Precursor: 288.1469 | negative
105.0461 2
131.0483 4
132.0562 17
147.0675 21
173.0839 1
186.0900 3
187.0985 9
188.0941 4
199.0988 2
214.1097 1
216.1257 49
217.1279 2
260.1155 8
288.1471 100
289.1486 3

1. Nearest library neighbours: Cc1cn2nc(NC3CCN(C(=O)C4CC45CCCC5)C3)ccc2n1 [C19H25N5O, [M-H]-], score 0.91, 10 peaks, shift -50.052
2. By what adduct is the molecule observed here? [M-H]-
3. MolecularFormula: C14H19N5O2
4. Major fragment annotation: 260.1155 C12H14N5O2-; 216.1257 C11H14N5-; 188.0941 C9H10N5-; 187.0985 C10H11N4-; 147.0675 C7H7N4-; 132.0562 C7H6N3-
5. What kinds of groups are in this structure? amide, methoxy, pyrrolidine, imidazole
6. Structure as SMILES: COCC(=O)N1CCC(Nc2ccc3nc(C)cn3n2)C1
7. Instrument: Bruker timsTOF Pro 2
8. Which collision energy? stepped 20/40/60 eV
9. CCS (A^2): 173.8
